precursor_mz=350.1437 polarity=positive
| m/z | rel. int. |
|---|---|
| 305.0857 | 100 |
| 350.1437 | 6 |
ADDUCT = [M+H]+
CANDIDATE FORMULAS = C19H19N5S (+0.9 ppm), C15H24FNO5S (+1.4 ppm), C8H22ClF2N9S (-3.2 ppm); 31 CHNOPSFCl formulas within 5 ppm
FORMULA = C19H19N5S
PRECURSOR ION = C19H20N5S+
SMILES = CN(C)C(CNc1ncnc2cnccc12)c1csc2ccccc12
INSTRUMENT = Orbitrap ID-X
COLLISION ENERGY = 15% (normalized)
